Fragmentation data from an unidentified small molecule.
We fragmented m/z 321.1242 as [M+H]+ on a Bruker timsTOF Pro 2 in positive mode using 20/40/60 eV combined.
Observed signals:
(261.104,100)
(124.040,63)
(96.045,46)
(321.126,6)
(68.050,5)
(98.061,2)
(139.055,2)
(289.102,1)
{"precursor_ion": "C16H18FN2O4+", "formula": "C16H17FN2O4", "smiles": "COC(=O)C(Cc1ccc(F)cc1)NC(=O)c1oc(C)nc1C"}
